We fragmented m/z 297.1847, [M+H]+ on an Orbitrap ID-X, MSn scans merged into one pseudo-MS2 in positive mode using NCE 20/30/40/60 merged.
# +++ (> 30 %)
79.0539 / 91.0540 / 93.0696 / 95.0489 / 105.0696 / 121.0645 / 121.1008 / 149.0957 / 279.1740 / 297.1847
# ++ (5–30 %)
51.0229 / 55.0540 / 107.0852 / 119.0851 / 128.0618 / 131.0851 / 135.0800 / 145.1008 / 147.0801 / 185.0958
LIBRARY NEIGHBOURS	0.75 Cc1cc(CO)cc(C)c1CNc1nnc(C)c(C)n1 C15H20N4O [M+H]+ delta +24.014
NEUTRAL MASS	296.1776
FORMULA	C20H24O2
CLASS	Androstane steroids
SMILES	C=C1CC2C(CCC3(C)C(=O)CCC23)C2(C)C=CC(=O)C=C12
NAME	Exemestane
